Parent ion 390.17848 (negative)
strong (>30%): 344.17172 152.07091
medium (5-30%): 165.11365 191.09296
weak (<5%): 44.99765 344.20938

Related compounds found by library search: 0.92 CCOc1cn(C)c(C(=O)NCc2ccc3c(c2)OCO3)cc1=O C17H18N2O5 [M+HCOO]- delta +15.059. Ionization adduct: [M+HCOO]-. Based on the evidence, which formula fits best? C17H23N5O3. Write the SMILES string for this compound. COc1cc(NC(=O)Nc2c(C)nc(N(C)C)nc2C)cc(OC)c1. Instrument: Orbitrap ID-X. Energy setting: 15% (normalized).
